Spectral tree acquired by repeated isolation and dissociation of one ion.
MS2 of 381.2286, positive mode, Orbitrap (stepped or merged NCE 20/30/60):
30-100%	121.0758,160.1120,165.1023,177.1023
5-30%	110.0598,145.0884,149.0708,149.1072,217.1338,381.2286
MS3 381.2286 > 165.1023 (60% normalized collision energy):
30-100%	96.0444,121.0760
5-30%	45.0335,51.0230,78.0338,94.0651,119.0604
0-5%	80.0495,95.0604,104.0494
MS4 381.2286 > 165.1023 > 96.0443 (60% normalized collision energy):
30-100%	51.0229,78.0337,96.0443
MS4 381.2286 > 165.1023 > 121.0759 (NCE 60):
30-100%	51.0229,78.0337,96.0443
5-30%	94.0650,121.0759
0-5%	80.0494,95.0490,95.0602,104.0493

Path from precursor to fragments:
C22H29N4O2+ -(C13H16N2O)-> C9H13N2O+ -(C4H7N)-> C5H6NO+
C22H29N4O2+ -(C13H16N2O)-> C9H13N2O+ -(C2H4O)-> C7H9N2+
Q: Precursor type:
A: [M+H]+
Q: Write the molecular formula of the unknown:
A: C22H28N4O2
Q: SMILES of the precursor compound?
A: CN(C)c1ccc(C2(C(=O)NCc3cccnc3N3CCOCC3)CC2)cc1
